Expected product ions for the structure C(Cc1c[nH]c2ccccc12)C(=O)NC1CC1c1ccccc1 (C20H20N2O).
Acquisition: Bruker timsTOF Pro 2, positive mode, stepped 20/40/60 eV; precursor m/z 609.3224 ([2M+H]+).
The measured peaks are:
91.0551  5 | 115.0541  2 | 117.0699  24 | 130.0656  73
134.0971  63 | 172.0762  10 | 201.1046  2 | 305.1652  100
CCS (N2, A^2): 243.7
